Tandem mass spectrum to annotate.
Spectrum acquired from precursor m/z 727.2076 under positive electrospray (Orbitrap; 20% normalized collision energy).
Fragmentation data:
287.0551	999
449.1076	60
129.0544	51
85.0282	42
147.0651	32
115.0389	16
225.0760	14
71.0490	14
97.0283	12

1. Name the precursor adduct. [M+H]+
2. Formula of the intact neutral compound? C32H38O19
3. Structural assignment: CC1OC(OCC2OC(Oc3c(-c4ccc(O)cc4)oc4cc(O)cc(O)c4c3=O)C(OC3OCC(O)C(O)C3O)C(O)C2O)C(O)C(O)C1O
4. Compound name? Camelliaside B
